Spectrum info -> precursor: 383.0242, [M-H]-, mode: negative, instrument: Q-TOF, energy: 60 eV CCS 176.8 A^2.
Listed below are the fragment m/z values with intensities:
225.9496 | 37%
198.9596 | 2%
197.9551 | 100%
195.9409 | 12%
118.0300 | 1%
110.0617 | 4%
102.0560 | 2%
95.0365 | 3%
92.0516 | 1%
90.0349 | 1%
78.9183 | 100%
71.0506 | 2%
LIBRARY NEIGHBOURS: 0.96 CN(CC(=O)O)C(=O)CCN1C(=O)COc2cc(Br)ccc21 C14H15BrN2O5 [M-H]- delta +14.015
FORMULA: C15H17BrN2O5
FRAGMENTS: 225.9496 C8H5BrNO2-; 197.9551 C7H5BrNO-; 78.9183 Br-
GROUPS: carboxylic acid, amide, lactam, benzene ring, aryl bromide
SMILES: O=C(CCN1C(=O)COc2cc(Br)ccc21)N(C)C(C)C(=O)O
